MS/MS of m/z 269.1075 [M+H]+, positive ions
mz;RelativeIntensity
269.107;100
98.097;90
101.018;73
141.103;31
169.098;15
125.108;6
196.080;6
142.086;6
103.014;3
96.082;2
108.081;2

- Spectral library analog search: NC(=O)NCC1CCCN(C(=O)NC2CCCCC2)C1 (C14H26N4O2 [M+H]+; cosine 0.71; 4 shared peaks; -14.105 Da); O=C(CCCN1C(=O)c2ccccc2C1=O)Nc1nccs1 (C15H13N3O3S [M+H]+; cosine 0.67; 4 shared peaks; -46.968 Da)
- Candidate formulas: C11H16N4O2S (+3.1 ppm), C16H13FN2O (-3.6 ppm), C10H20O6S (+8.1 ppm), C13H17ClN2O2 (+8.8 ppm), C12H17N2O3P (+9.5 ppm); 23 CHNOPSFCl formulas within 10 ppm
- So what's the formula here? C11H16N4O2S
- Which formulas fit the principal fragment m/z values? 169.098 C8H13N2O2+; 141.103 C7H13N2O+; 125.108 C7H13N2+; 101.018 C3H5N2S+; 98.097 C6H12N+
- Tentative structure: O=C(c1snnc1C)N1CCC(C)CC1C(N)=O
- MS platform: Bruker timsTOF Pro 2
- Energy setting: 20/40/60 eV combined
- Collision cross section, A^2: 158.6
